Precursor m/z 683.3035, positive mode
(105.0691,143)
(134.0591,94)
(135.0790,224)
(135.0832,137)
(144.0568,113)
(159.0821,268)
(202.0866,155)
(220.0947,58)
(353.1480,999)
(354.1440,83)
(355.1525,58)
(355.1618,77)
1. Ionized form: [2M+Na]+
2. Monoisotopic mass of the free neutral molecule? 330.1580
3. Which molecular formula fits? C18H22N2O4
4. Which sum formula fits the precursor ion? C36H44N4NaO8+
5. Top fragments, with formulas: 353.1480 C18H22N2NaO4+, 202.0866 C12H12NO2+, 159.0821 C11H11O+, 134.0591 C8H8NO+, 105.0691 C8H9+
6. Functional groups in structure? amide, alcohol, methoxy, benzene ring, pyrrolidine
7. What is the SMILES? N1(C(=O)c2cc(C(C)C)on2)CC(O)CC1c1cccc(OC)c1
8. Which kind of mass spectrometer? Bruker timsTOF Pro 2
9. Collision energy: 60 eV
10. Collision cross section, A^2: 263.0
